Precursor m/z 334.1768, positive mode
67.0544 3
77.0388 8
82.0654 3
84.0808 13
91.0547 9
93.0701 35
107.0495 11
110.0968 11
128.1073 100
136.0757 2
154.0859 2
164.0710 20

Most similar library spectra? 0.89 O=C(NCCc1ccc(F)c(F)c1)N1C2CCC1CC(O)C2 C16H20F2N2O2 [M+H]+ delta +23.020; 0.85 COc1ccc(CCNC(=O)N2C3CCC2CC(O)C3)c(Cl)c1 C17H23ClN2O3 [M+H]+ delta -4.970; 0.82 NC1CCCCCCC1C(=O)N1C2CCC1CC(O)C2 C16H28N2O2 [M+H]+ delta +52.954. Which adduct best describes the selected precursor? [M+H]+. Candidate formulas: C17H23N3O4 (+2.0 ppm), C15H28FN3S2 (-4.0 ppm), C12H23F4N3O3 (+5.9 ppm), C14H24F5NO2 (-9.6 ppm); 31 CHNOPSFCl formulas within 10 ppm. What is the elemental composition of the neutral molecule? C17H23N3O4. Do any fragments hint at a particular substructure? 91.0547 = benzyl/tropylium; 84.0808 = tetrahydropyridinium (piperidine type); 77.0388 = phenyl. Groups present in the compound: amide, alcohol, urea, benzene ring, piperidine, pyrrolidine. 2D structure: c1ccc(CNC(=O)N2C3CCC2CC(O)C3)cc1OCC(N)=O. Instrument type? Bruker timsTOF Pro 2. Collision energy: 40 eV. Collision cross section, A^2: 173.7.
